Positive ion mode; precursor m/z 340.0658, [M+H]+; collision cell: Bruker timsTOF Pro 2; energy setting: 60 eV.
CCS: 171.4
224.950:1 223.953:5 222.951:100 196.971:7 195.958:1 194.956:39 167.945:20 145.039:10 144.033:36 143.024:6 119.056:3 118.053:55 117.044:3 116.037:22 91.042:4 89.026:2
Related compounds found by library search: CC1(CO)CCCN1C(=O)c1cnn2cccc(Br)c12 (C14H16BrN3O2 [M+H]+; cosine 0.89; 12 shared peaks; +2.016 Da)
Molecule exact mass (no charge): 339.0582
Elemental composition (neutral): C14H18BrN3O2
Precursor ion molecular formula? C14H19BrN3O2+
Substructures: amide; alcohol; pyridine; aryl bromide
Report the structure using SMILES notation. CCCC(C)(CO)NC(=O)c1c[nH]c2ncc(Br)cc12
